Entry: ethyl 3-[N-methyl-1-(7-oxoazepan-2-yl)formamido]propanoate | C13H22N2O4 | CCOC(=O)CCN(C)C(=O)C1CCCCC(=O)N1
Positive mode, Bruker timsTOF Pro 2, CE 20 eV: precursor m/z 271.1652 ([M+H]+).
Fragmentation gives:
FAINT: 182.082 [C9H12NO3+] 153.103 [C8H13N2O+]
MODERATE: 225.124 [C11H17N2O3+] 194.081 [C10H12NO3+] 171.113 [C8H15N2O2+]
INTENSE: 271.165 [C13H23N2O4+] 132.102 [C6H14NO2+] 112.076 [C6H10NO+]
Ion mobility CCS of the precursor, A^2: 164.7
